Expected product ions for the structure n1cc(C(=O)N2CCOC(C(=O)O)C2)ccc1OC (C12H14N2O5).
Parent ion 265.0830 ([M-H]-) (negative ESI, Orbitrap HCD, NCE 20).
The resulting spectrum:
Intense (> 30 %): 43.018 [C2H3O-],265.082 [C12H13N2O5-]
Moderate (5–30 %): 41.003 [C2HO-],221.093 [C11H13N2O3-]
Faint (≤ 5 %): 152.035
